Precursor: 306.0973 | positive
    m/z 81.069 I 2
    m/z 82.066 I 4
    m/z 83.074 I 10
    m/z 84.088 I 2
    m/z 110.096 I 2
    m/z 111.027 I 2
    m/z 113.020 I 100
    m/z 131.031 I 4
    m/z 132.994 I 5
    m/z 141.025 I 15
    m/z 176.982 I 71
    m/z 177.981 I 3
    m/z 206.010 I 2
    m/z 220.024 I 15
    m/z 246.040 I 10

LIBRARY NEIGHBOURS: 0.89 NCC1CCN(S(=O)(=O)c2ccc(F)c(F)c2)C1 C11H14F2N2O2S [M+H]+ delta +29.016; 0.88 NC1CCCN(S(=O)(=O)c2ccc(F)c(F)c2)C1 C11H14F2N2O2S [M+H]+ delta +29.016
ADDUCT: [M+H]+
NEUTRAL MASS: 305.0897
CANDIDATE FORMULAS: C13H17F2NO3S (+1.0 ppm), C14H10F3N5 (+3.9 ppm), C16H16FNO2S (+4.7 ppm), C12H20Cl2F3N (-8.1 ppm); 46 CHNOPSFCl formulas within 10 ppm
FORMULA: C13H17F2NO3S
PRECURSOR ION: C13H18F2NO3S+
SMILES: CC(O)C1CCCN(S(=O)(=O)c2cc(F)cc(F)c2)C1
NAME: 1-[1-(3,5-difluorobenzenesulfonyl)piperidin-3-yl]ethan-1-ol
INSTRUMENT: Bruker timsTOF Pro 2
COLLISION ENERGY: 40 eV
CCS: 158.2
